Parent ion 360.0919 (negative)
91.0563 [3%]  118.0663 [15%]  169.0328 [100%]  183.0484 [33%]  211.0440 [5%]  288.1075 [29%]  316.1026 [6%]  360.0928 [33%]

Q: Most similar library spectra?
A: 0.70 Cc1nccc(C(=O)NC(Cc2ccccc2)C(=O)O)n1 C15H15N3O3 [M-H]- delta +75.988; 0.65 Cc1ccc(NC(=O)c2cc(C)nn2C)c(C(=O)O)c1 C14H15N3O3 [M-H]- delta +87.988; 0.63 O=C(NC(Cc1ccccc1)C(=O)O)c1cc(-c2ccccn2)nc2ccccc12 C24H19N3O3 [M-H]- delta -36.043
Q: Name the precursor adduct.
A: [M-H]-
Q: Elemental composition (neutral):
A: C18H19NO5S
Q: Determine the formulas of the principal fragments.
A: 316.1026 C17H18NO3S-, 288.1075 C16H18NO2S-, 211.0440 C10H11O3S-, 169.0328 C8H9O2S-, 118.0663 C8H8N-
Q: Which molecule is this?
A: 2-{N-benzyl-1-[4-(ethanesulfonyl)phenyl]formamido}acetic acid
Q: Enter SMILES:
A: CCS(=O)(=O)c1ccc(C(=O)N(CC(=O)O)Cc2ccccc2)cc1
Q: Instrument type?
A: Bruker timsTOF Pro 2
Q: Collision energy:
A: 20 eV
Q: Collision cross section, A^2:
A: 189.8
